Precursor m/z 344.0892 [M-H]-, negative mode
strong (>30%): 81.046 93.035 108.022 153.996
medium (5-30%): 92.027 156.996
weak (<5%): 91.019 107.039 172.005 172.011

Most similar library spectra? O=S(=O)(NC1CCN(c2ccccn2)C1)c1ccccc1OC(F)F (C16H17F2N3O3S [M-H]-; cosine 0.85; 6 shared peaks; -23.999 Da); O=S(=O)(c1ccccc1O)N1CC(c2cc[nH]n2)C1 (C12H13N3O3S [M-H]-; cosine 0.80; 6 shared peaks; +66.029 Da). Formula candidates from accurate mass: C14H17F2N3O3S (+1.8 ppm), C19H14F3NO2 (-3.4 ppm), C10H16F4N5O2P (-3.8 ppm), C14H14F3N3O4 (+8.2 ppm); 83 CHNOPSFCl formulas within 10 ppm. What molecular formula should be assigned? C14H17F2N3O3S. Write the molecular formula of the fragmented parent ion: C14H16F2N3O3S-. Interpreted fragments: 153.996 C6H4NO2S-; 93.035 C6H5O-; 81.046 C4H5N2-. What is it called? 2-(difluoromethoxy)-N-[3-(2-methyl-1H-imidazol-1-yl)propyl]benzene-1-sulfonamide. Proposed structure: Cc1nccn1CCCNS(=O)(=O)c1ccccc1OC(F)F. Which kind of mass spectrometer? Bruker timsTOF Pro 2. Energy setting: 60 eV. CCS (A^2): 173.6.
